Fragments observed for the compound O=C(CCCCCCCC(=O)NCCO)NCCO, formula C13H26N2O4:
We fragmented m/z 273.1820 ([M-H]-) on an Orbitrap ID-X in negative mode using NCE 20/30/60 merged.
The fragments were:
Big peaks [>30%]	273.1811 [C13H25N2O4-]
Mid-size peaks [5-30%]	41.9981 [CNO-] 86.0242 [C3H4NO2-] 97.0657 [C6H9O-] 125.0967 [C8H13O-] 212.1285 [C11H18NO3-] 253.1546 255.1701 [C13H23N2O3-]
